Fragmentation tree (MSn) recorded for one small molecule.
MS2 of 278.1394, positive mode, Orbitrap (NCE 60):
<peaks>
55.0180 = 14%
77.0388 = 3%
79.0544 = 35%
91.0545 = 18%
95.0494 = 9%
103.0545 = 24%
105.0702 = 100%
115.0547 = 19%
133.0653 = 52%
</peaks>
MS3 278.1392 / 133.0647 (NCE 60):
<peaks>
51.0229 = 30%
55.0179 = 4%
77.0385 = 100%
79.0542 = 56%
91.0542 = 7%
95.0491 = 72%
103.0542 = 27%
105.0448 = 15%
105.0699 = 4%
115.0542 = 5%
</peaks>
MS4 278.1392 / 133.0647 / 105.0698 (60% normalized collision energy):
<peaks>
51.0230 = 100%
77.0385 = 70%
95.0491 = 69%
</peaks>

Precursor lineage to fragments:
C15H20NO4+, minus C6H11NO3 gives C9H9O+, minus CO gives C8H9+
ADDUCT: [M+H]+
FORMULA: C15H19NO4
SMILES: CCc1ccccc1C(=O)N1CCC(OC)(C(=O)O)C1
NAME: 1-(2-ethylbenzoyl)-3-methoxypyrrolidine-3-carboxylic acid
